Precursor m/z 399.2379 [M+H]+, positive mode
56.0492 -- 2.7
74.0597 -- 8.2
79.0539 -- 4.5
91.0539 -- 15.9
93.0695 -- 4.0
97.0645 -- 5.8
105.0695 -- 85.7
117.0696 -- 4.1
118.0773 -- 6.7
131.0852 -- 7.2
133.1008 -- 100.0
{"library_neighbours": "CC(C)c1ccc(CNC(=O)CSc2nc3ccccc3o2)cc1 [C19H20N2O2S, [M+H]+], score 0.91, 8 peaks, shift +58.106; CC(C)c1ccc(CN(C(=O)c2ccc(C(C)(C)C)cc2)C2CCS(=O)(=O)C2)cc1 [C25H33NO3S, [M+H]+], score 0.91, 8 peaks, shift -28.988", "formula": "C22H30N4O3", "precursor_ion": "C22H31N4O3+", "fragments": "133.1008 C10H13+, 131.0852 C10H11+, 105.0695 C8H9+, 91.0539 C7H7+, 74.0597 C3H8NO+", "groups": "urea; benzene ring; morpholine; pyrazole", "smiles": "CC(C)c1ccc(Cn2nccc2NC(=O)N2CCOC3(CCCOC3)C2)cc1", "instrument": "Orbitrap ID-X", "collision_energy": "NCE 60"}
